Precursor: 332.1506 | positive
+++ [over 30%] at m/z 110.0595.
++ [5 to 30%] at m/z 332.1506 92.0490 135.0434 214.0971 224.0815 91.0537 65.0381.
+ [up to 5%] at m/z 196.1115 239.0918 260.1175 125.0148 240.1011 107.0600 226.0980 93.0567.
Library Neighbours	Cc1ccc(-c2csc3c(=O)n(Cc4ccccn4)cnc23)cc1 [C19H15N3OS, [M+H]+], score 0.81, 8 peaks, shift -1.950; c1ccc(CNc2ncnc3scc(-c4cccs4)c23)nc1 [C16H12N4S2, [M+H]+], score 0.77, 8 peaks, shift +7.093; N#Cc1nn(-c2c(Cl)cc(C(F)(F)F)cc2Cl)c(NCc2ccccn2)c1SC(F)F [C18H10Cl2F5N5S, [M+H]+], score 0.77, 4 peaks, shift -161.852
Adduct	[M+H]+
Neutral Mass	331.1433
Candidate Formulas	C19H17N5O (0.0 ppm), C13H24F3NO3S (+1.3 ppm), C9H26N5O4PS (-3.0 ppm); 23 CHNOPSFCl formulas within 5 ppm
Formula	C19H17N5O
Precursor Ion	C19H18N5O+
Smiles	Cc1ccc(-n2ncc3c(=O)n(Cc4ccccn4)cnc32)c(C)c1
Instrument	Orbitrap ID-X
Collision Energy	NCE 45
